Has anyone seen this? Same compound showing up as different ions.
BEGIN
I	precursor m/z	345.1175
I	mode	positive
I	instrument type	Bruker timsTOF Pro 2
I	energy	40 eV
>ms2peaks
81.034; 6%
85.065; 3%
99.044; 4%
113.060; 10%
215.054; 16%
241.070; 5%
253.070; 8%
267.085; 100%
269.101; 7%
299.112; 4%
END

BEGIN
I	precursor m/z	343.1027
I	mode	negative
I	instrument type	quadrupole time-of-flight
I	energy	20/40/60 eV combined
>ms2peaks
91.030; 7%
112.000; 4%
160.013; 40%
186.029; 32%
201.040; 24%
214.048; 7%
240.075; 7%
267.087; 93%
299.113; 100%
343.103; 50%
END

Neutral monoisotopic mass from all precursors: 344.1102 from 345.1175 as [M+H]+; 344.1100 from 343.1027 as [M-H]-.
FORMULA: C14H15F3N4O3
FRAGMENTS: from the [M-H]- precursor, 299.113 C13H14F3N4O-, 267.087 C12H10F3N4-, 240.075 C11H9F3N3-, 201.040 C7H4F3N4-, 186.029 C7H3F3N3-
SMILES: COCC1(C(=O)O)CCN(c2nccn3nc(C(F)(F)F)cc23)C1
